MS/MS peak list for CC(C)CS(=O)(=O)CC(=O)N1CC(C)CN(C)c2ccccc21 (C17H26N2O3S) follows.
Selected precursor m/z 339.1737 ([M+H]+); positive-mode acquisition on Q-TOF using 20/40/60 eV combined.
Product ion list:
small peaks, ≤ 5 %: 131.0653, 145.0813, 160.0992, 161.0716 [C9H9N2O+]. mid-size peaks, 5–30 %: 119.0614 [C7H7N2+], 120.0685 [C7H8N2+], 130.0659 [C9H8N+], 135.0922 [C8H11N2+], 144.0816 [C10H10N+], 146.0888, 147.0923 [C9H11N2+], 159.0930 [C10H11N2+], 162.1159 [C10H14N2+], 175.0875 [C10H11N2O+], 175.1236 [C11H15N2+], 176.1313 [C11H16N2+], 177.1391 [C11H17N2+], 218.1414. big peaks, > 30 %: 133.0769 [C8H9N2+], 339.1741.
CCS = 175.8
